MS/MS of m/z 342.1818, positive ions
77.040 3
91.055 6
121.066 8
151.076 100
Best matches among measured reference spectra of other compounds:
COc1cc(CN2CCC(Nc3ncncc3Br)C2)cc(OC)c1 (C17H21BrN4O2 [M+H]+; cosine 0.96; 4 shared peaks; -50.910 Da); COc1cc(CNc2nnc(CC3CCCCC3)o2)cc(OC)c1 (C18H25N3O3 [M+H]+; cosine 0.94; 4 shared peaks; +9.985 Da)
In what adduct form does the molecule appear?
[M+H]+
Monoisotopic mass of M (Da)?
341.1739
Which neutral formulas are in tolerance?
C19H23N3O3 (+1.7 ppm), C17H25F2N3S (+2.3 ppm), C17H20FN7 (-5.6 ppm), C16H27N3O3S (-8.2 ppm); 40 CHNOPSFCl formulas within 10 ppm
Provide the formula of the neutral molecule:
C19H23N3O3
Formula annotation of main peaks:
151.076 C9H11O2+, 121.066 C8H9O+, 91.055 C7H7+
How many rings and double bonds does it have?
10
Molecular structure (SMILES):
c1cncc(C(=O)NC2CCN(Cc3cc(OC)cc(OC)c3)C2)c1
Which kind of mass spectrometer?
Bruker timsTOF Pro 2
Collision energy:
40 eV
Collision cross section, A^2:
187.3
